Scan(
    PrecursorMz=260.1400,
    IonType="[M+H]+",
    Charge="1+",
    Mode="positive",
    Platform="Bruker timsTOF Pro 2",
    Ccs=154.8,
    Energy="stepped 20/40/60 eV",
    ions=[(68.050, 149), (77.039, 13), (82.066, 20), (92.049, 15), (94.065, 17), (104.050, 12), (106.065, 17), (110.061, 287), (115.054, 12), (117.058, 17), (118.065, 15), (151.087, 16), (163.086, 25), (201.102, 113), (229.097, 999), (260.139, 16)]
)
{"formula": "C14H17N3O2", "name": "3-{[(3,5-dimethyl-1,2-oxazol-4-yl)methyl]amino}-N-methylbenzamide", "smiles": "CNC(=O)c1cccc(NCc2c(C)noc2C)c1"}
